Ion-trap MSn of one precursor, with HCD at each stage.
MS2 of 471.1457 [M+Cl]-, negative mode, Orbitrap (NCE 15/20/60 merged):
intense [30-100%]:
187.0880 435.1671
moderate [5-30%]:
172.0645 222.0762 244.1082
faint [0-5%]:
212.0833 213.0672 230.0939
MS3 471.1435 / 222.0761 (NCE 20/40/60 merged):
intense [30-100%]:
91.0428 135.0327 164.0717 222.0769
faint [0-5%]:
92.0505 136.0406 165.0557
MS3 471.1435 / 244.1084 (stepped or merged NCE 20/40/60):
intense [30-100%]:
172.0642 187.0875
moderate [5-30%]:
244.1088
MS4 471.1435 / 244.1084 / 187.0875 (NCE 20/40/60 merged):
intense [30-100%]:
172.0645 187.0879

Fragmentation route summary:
C23H24ClN4O5-, minus C10H10ClNO3 gives C13H14N3O2-, minus C2H3NO gives C11H11N2O-
Question: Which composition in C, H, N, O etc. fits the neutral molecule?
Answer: C23H24N4O5
Question: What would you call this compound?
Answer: ETHYL 3-(2-{3-[2-(METHYLCARBAMOYL)ETHYL]-2-OXO-1,2-DIHYDROQUINOXALIN-1-YL}ACETAMIDO)BENZOATE
Question: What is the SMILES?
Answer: CCOC(=O)c1cccc(NC(=O)Cn2c(=O)c(CCC(=O)NC)nc3ccccc32)c1
